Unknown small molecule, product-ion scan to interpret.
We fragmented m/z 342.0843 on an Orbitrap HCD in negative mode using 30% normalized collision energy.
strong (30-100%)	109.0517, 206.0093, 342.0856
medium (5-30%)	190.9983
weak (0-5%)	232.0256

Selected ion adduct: [M-H]-
What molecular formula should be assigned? C13H15F2N5O2S
Functional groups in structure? sulfonamide; benzene ring; piperazine
Annotation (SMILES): O=S(=O)(c1cccc(C(F)F)c1)N1CCN(c2ncn[nH]2)CC1
